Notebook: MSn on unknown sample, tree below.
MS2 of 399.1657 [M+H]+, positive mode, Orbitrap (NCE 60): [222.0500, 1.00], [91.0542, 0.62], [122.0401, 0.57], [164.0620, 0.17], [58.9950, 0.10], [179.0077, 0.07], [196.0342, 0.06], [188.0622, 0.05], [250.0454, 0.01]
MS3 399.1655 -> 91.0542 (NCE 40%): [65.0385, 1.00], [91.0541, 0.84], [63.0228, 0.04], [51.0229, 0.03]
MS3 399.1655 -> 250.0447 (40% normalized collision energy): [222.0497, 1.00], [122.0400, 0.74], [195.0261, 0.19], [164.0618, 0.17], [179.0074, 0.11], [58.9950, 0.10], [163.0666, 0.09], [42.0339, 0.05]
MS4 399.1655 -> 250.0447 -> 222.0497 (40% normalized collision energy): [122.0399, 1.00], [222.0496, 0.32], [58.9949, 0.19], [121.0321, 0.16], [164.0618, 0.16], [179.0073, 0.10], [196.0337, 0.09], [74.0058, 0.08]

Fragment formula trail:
C21H24FN4OS+ -(C14H17FN4OS)-> C7H7+
C21H24FN4OS+ -(C10H15N)-> C11H9FN3OS+ -(CO)-> C10H9FN3S+
Which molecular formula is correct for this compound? C21H23FN4OS. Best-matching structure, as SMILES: CC(CCc1ccccc1)NC(=O)C(C)Sc1n[nH]c(-c2ccccc2F)n1.
